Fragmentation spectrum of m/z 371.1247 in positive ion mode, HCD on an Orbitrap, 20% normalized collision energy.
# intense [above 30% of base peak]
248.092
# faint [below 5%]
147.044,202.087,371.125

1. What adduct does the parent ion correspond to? [M]+
2. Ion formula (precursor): C19H19N2O6+
3. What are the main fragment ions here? 248.092 C13H14NO4+
4. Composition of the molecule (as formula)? C19H19N2O6+
5. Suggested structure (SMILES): O=C(C=Cc1ccc(O)cc1)NC(CC[n+]1cccc(C(=O)O)c1)C(=O)O
